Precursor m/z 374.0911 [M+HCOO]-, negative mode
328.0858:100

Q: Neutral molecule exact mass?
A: 329.0933
Q: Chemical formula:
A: C14H19NO6S
Q: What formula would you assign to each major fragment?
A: 328.0858 C14H18NO6S-
Q: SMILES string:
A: COc1ccc(S(=O)(=O)N2CCC(C(=O)O)CC2)c(OC)c1
Q: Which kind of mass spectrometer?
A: Orbitrap ID-X
Q: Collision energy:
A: NCE 20
